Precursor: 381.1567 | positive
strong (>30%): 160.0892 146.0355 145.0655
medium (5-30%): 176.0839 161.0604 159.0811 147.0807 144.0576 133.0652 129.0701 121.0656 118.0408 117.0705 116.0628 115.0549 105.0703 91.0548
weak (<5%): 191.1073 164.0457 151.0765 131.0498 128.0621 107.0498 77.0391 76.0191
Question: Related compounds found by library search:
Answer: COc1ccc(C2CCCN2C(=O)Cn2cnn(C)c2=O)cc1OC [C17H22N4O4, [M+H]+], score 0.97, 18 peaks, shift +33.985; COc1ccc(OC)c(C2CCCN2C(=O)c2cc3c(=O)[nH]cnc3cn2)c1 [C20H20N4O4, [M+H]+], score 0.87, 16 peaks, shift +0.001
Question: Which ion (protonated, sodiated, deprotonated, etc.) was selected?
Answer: [M+H]+
Question: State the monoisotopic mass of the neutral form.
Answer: 380.1485
Question: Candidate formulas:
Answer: C20H20N4O4 (+2.5 ppm), C16H24F3N2O3P (+4.6 ppm), C20H21ClN6 (-5.8 ppm), C17H26F2O5S (+6.6 ppm); 108 CHNOPSFCl formulas within 10 ppm
Question: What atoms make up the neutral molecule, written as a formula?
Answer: C20H20N4O4
Question: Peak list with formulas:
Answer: 161.0604 C10H9O2+; 159.0811 C11H11O+; 146.0355 C7H4N3O+; 145.0655 C10H9O+; 117.0705 C9H9+
Question: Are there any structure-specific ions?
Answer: 91.0548 = benzyl/tropylium
Question: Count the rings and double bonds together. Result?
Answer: 13
Question: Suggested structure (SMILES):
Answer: COc1ccc(C2CCCN2C(=O)c2cc3c(=O)[nH]cnc3cn2)cc1OC
Question: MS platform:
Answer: Bruker timsTOF Pro 2
Question: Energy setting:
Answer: 60 eV
Question: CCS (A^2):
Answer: 186.2
